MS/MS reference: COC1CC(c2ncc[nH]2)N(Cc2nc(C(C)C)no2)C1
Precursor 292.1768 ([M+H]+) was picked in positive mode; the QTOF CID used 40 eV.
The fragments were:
68.050/14 <C4H6N+>; 69.045/13 <C3H5N2+>; 80.050/100 <C5H6N+>; 86.060/5 <C4H8NO+>; 95.061/11 <C5H7N2+>
100.076/21 <C5H10NO+>; 105.046/5 <C6H5N2+>; 112.076/12 <C6H10NO+>; 119.061/12 <C7H7N2+>; 122.072/13 <C6H8N3+>
148.088/6 <C8H10N3+>; 150.067/12 <C7H8N3O+>; 154.098/28 <C7H12N3O+>; 182.093/18 <C8H12N3O2+>; 192.113/6 <C10H14N3O+>
224.140/8 <C11H18N3O2+>
Collision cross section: 168.5
